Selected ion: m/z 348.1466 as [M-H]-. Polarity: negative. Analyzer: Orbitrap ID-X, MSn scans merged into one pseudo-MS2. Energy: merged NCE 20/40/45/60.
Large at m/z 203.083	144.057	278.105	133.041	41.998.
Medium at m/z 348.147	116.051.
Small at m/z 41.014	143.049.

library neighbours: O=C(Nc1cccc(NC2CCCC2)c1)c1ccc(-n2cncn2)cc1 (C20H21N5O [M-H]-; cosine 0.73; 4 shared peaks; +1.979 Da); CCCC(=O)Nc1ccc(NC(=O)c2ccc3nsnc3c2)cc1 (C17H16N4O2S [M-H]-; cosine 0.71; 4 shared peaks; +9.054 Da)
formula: C19H19N5O2
diagnostic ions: 41.998 = cyanate
rdbe: 13
groups: amide; benzene ring
smiles: CC(C)C(=O)Nc1cccc(NC(=O)c2cccc(-c3ncn[nH]3)c2)c1
